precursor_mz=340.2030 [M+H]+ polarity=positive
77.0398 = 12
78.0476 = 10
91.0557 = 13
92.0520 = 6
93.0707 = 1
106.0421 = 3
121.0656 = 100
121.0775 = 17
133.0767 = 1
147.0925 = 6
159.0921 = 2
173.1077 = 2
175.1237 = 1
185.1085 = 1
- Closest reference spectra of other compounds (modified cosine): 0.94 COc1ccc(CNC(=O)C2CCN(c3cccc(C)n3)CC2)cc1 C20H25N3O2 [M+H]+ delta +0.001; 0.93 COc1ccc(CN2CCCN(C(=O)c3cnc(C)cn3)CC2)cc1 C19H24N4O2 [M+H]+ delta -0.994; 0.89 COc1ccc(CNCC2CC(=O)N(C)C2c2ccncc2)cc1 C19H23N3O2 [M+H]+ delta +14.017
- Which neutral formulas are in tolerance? C15H28F3N3S (+0.4 ppm), C20H25N3O2 (+3.1 ppm), C10H23F2N9O2 (+4.3 ppm), C16H31ClFNO3 (-5.7 ppm), C13H22FN9O (+7.6 ppm); 27 CHNOPSFCl formulas within 10 ppm
- Predicted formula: C20H25N3O2
- Can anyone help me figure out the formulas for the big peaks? 121.0775 C7H9N2+, 121.0656 C8H9O+, 91.0557 C7H7+, 78.0476 C6H6+, 77.0398 C6H5+
- Which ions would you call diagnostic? 121.0656 = methoxybenzyl, 91.0557 = benzyl/tropylium, 77.0398 = phenyl
- Connectivity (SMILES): c1(CNC(=O)C2CCN(c3cc(C)ccn3)CC2)ccc(OC)cc1
- Instrument: Bruker timsTOF Pro 2
- Energy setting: 60 eV
- Collision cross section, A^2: 178.3
